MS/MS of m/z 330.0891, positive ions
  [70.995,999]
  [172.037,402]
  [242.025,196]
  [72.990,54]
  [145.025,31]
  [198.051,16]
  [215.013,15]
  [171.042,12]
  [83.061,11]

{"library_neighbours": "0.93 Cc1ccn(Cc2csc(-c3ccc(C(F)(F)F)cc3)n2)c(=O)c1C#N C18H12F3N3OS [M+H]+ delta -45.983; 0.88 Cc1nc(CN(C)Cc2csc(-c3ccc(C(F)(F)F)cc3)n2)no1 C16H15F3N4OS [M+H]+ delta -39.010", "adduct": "[M+H]+", "formula": "C14H14F3N3OS", "fragments": "242.025 C11H7F3NS+, 145.025 C7H4F3+", "groups": "amide; secondary amine; benzene ring; thiazole; trifluoromethyl", "smiles": "CNCC(=O)NCc1csc(-c2ccc(C(F)(F)F)cc2)n1", "instrument": "Bruker timsTOF Pro 2", "collision_energy": "60 eV", "ccs": "173.4"}
